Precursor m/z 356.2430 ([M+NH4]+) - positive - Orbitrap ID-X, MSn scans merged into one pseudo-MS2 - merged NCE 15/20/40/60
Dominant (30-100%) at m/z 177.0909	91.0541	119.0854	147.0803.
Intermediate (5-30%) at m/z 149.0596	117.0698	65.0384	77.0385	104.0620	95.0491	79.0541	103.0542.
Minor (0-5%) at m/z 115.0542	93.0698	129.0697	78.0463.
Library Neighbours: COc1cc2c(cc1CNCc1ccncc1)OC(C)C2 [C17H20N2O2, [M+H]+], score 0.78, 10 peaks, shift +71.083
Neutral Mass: 338.2093
Formula: C19H30O5
Precursor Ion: C19H34NO5+
Diagnostic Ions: 91.0541 = benzyl/tropylium, 77.0385 = phenyl
Smiles: CCCCOCCOCCOCc1cc2c(cc1CCC)OCO2
Name: Piperonyl butoxide
